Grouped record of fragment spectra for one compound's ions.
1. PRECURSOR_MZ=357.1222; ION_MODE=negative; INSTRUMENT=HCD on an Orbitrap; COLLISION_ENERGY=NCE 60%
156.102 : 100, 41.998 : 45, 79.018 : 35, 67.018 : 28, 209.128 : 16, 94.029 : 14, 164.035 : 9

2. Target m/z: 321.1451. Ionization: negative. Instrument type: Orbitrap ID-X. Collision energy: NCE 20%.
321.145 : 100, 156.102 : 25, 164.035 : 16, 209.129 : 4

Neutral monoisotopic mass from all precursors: 322.1528 from 357.1222 as [M+Cl]-; 322.1524 from 321.1451 as [M-H]-.
{"formula": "C16H22N2O5", "fragments": "from the [M+Cl]- precursor, 156.102 C8H14NO2-; 94.029 C5H4NO-; 79.018 C5H3O-; 67.018 C4H3O-; 41.998 CNO-", "smiles": "CC(NC(=O)c1ccco1)C(=O)N1CCCC(CCC(=O)O)C1"}
